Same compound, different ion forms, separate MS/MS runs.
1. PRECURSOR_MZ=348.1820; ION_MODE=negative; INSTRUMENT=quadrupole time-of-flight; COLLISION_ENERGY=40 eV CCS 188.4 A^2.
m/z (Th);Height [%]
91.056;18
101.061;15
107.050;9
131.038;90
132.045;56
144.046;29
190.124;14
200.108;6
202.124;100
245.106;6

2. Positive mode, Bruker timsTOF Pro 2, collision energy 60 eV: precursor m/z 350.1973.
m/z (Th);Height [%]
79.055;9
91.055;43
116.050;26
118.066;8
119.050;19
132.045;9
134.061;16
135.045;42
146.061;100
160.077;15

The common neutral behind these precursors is 349.1893 from 348.1820 as [M-H]-; 349.1900 from 350.1973 as [M+H]+.
1. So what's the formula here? C19H27NO5
2. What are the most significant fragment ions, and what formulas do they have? from the [M+H]+ precursor, 146.061 C9H8NO+, 135.045 C8H7O2+, 119.050 C8H7O+, 116.050 C8H6N+, 91.055 C7H7+
3. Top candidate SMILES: CC(C)CC(NC(=O)c1ccccc1COC1CCOCC1)C(=O)O
